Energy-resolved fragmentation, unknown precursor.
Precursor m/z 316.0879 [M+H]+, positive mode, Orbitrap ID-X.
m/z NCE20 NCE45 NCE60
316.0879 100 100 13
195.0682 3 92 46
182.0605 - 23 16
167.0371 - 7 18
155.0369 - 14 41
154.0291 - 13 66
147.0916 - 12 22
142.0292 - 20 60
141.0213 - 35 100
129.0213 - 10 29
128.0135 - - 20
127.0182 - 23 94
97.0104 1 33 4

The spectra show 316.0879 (C13H19ClN3O2S+) as the strongest signal at low energy, with 141.0213 (C6H6ClN2+) taking its place at high energy.
1. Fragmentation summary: 195.0682 C10H12ClN2+; 167.0371 C8H8ClN2+; 155.0369 C7H8ClN2+; 147.0916 C9H11N2+; 141.0213 C6H6ClN2+; 129.0213 C5H6ClN2+
2. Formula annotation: C13H18ClN3O2S
3. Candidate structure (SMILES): O=S(=O)(NC1CCCN(c2ccncc2Cl)C1)C1CC1
